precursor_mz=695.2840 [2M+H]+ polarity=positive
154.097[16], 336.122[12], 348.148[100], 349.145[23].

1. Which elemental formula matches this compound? C18H22ClN3O2
2. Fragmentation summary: 348.148 C18H23ClN3O2+; 154.097 C7H12N3O+
3. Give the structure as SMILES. Cc1n[nH]c(C)c1CC(=O)NC1(Cc2ccc(Cl)cc2)CCOC1
4. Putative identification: N-{3-[(4-chlorophenyl)methyl]oxolan-3-yl}-2-(3,5-dimethyl-1H-pyrazol-4-yl)acetamide
5. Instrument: Bruker timsTOF Pro 2
6. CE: 40 eV
7. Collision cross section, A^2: 260.6
